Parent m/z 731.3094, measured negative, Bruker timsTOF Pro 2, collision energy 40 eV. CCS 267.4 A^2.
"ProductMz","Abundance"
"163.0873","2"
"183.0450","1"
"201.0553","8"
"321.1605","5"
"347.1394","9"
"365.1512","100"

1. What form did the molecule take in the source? [2M-H]-
2. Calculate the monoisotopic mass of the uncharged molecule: 366.1580
3. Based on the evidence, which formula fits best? C21H22N2O4
4. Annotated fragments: 365.1512 C21H21N2O4-; 347.1394 C21H19N2O3-; 321.1605 C20H21N2O2-; 201.0553 C12H9O3-
5. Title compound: 2-({[3-(dimethylcarbamoyl)phenyl]carbamoyl}methyl)-2,3-dihydro-1H-indene-2-carboxylic acid
6. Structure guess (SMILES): c12ccccc1CC(CC(=O)Nc1cccc(C(=O)N(C)C)c1)(C(=O)O)C2
